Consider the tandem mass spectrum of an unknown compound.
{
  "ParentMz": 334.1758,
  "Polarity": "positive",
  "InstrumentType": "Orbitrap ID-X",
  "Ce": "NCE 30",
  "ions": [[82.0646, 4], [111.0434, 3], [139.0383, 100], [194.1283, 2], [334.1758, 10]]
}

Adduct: [M+H]+
Formula: C17H23N3O4
Smiles: COC(=O)c1ccc(CN2CCC(c3nnc(C(C)C)o3)CC2)o1
